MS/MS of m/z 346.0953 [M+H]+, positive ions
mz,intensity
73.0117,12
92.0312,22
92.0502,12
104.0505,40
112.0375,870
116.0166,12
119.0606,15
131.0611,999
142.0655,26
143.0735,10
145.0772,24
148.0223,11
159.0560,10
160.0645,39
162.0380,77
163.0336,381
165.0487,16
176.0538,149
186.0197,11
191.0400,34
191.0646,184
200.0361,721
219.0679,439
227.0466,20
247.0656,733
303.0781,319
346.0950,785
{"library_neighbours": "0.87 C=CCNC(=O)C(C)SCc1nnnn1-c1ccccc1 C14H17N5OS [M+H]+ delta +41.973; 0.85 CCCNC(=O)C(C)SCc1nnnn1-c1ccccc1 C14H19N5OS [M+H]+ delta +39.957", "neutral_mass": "345.0871", "formula": "C13H14F3N5OS", "smiles": "CC(SCc1nnnn1-c1ccccc1)C(=O)NCC(F)(F)F", "instrument": "Bruker timsTOF Pro 2", "collision_energy": "20 eV", "ccs": "171.9"}
